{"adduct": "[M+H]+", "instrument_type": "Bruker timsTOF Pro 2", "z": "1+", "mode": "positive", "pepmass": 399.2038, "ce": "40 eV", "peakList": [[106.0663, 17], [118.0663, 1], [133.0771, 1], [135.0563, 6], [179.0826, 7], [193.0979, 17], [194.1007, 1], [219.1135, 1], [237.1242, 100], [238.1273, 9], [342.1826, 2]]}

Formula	C21H26N4O4
Smiles	COCCn1nc(C(=O)N2CC(=O)Nc3ccccc3C2)c2c1C(C)OC(C)C2
